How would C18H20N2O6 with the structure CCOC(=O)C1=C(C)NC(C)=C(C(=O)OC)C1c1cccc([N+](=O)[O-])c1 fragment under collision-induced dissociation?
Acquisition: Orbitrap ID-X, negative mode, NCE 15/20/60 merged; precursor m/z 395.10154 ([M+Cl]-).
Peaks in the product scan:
45.99302 (26) NO2-; 92.02629 (9); 108.02118 (2); 122.02432 (8) C6H4NO2-; 236.09179 (5) C12H14NO4-; 313.08159 (2) C16H13N2O5-; 327.09747 (2) C17H15N2O5-; 359.12353 (100) C18H19N2O6-
